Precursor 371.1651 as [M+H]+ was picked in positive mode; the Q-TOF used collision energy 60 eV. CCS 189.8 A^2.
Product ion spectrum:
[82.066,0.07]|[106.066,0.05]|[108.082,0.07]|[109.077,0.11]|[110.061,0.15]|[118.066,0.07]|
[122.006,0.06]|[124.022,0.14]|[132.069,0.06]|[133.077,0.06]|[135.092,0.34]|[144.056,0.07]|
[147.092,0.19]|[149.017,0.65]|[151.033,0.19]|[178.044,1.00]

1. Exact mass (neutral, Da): 370.1576
2. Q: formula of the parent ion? C18H23N6OS+
3. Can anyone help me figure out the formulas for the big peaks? 178.044 C8H8N3S+, 151.033 C7H7N2S+, 149.017 C7H5N2S+, 147.092 C9H11N2+, 135.092 C8H11N2+, 118.066 C8H8N+, 110.061 C6H8NO+, 109.077 C6H9N2+
4. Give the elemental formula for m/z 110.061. C6H8NO+
5. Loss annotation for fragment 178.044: C10H15N3O
6. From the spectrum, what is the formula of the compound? C18H22N6OS
7. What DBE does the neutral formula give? 11
8. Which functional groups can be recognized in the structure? lactam; thiophene; pyrazole; pyrimidine
9. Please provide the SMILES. Cc1c(C2C(CNc3ncnc4sc(C)cc34)CC(=O)N2C)cnn1C
